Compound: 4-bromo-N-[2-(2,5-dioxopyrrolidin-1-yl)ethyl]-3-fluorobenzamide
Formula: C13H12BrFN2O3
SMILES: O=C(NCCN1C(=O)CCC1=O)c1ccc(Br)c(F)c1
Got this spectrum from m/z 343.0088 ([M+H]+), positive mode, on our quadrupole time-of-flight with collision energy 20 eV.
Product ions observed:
Mass,Rel. Int.
125.072,21
126.056,12
200.935,100
243.976,2
343.009,30
Collision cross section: 169.5
